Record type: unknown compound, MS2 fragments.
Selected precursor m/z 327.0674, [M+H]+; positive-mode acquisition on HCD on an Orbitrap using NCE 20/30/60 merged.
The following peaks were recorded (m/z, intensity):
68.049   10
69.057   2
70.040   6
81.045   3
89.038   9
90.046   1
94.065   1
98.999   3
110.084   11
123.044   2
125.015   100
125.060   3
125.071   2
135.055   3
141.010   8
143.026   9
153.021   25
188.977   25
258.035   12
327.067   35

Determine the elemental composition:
C13H15ClN4O2S
Any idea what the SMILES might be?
C1C(n2ccnn2)CCN1S(=O)(=O)c1cc(Cl)ccc1C
